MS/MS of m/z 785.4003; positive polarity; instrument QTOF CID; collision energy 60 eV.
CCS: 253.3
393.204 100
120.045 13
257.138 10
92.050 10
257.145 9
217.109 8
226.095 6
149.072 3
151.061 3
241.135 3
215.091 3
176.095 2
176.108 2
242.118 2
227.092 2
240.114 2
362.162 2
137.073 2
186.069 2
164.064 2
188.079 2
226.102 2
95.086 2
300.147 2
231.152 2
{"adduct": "[2M+H]+", "formula": "C21H24N6O2", "fragments": "393.204 C21H25N6O2+, 257.138 C14H17N4O+, 217.109 C11H13N4O+, 120.045 C7H6NO+, 92.050 C6H6N+", "smiles": "Cc1cccnc1C(=O)NC1(C2CCN(c3ncnc4onc(C)c34)CC2)CC1"}
